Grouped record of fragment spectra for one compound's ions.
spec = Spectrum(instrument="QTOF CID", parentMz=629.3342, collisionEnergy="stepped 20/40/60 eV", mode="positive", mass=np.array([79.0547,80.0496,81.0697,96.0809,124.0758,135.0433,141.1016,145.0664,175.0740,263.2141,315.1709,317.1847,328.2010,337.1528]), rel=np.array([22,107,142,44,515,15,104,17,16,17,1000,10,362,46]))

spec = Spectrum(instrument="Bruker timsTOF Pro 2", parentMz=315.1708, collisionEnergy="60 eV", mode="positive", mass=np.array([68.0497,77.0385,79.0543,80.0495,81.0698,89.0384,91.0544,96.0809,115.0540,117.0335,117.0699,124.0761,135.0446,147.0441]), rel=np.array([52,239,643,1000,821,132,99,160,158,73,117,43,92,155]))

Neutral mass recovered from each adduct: 314.1635 from 629.3342 as [2M+H]+; 314.1635 from 315.1708 as [M+H]+.
{"formula": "C18H22N2O3", "fragments": "from the [M+H]+ precursor, 96.0809 C6H10N+; 81.0698 C6H9+; 80.0495 C5H6N+; 79.0543 C6H7+; 77.0385 C6H5+", "smiles": "O=C(NCC1(c2ccc3c(c2)OCO3)CC1)N1CC2CCC1C2"}
